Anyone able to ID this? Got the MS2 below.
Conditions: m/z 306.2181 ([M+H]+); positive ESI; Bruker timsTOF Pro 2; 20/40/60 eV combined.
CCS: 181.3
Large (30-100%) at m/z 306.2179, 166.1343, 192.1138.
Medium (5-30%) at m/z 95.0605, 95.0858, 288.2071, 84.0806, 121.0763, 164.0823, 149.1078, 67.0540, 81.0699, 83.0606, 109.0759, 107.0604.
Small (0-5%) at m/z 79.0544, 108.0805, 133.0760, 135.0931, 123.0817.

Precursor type [M+H]+; M(neutral) = 306.2181 - 1.0073 = 305.2108 Da.
Exam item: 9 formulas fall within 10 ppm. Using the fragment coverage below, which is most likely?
C17H27N3O2 +1.6 ppm, 98%
C15H32NO3P -3.8 ppm, 78%
C15H26F3N3 +9.6 ppm, 78%
No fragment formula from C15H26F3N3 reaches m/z 288.2071, yet C17H27N3O2 explains it as C17H26N3O+.
Since C17H27N3O2 explains more fragment intensity than any rival, it was chosen (+1.6 ppm, RDBE 6).
Peak-by-peak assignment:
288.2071 C17H26N3O+, loss of water (H2O)
192.1138 C10H14N3O+, loss of C7H14O
166.1343 C9H16N3+, loss of C8H12O2
121.0763 C7H9N2+, loss of C10H19NO2
95.0858 C7H11+, loss of C10H17N3O2
95.0605 C5H7N2+, loss of C12H21NO2
84.0806 C5H10N+, loss of C12H18N2O2; tetrahydropyridinium (piperidine type)
Substructure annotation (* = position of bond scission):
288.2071 *C(C(=O)N1CCC(c2ccnn2C)CC1)C1CCCCC1
192.1138 *C(=O)N1CCC(c2ccnn2C)CC1
166.1343 *N1CCC(c2ccnn2C)CC1
95.0858 *C(*)C1CCCCC1
Spectrum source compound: C1CCC(C(O)C(=O)N2CCC(c3ccnn3C)CC2)CC1, C17H27N3O2.
